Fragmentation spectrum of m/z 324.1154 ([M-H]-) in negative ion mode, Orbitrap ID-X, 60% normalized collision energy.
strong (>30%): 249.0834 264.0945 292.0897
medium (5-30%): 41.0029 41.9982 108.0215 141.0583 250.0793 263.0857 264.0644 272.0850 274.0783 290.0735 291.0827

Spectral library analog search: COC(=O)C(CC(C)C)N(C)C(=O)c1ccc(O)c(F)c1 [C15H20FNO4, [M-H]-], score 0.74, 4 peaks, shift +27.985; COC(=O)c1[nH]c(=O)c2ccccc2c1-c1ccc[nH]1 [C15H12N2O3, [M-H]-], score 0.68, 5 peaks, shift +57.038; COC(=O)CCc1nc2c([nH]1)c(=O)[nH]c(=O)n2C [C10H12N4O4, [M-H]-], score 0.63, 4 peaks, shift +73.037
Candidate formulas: C18H16FN3O2 (+0.1 ppm), C19H20NO2P (-1.5 ppm), C13H16F5N3O (+4.1 ppm); 24 CHNOPSFCl formulas within 5 ppm
What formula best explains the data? C18H16FN3O2
Fragment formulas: 292.0897 C17H11FN3O-, 290.0735 C17H9FN3O-, 274.0783 C17H9FN3-, 264.0945 C16H11FN3-, 249.0834 C16H10FN2-
Which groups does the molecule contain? ester; methoxy; aniline nitrogen; benzene ring; pyridine; aryl fluoride
Translate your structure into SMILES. COC(=O)c1cnc2nc(C)ccc2c1Nc1cc(F)ccc1C
